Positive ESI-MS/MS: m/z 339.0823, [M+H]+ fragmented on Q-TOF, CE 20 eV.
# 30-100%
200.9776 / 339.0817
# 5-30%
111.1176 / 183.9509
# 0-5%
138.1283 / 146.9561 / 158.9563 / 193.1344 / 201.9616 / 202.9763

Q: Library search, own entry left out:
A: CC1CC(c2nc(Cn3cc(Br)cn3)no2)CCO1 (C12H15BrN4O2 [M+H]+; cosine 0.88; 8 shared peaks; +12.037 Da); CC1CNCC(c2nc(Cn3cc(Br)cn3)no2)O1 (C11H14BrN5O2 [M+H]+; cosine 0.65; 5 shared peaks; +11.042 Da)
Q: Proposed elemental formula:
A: C14H19BrN4O
Q: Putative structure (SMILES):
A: CC1CC(C)CC(c2nc(Cn3cc(Br)cn3)no2)C1
